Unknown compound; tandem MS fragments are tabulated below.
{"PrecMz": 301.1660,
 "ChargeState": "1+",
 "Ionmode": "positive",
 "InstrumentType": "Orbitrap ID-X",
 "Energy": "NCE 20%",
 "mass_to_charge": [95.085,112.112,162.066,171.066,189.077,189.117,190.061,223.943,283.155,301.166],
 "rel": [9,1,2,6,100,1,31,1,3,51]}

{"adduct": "[M+H]+", "precursor_ion": "C16H21N4O2+", "fragments": "189.077 C9H9N4O+; 171.066 C9H7N4+; 95.085 C7H11+", "formula": "C16H20N4O2", "smiles": "O=C(NC1CCC(CO)CC1)c1ccc(-c2cn[nH]c2)cn1"}
